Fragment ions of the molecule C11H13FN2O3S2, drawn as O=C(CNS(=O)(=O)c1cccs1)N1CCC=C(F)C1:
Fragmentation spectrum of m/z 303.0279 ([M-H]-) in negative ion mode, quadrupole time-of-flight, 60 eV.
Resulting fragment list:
[77.966]=0.36, [82.997]=1.00, [161.968]=0.08
Ion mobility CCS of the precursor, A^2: 162.8
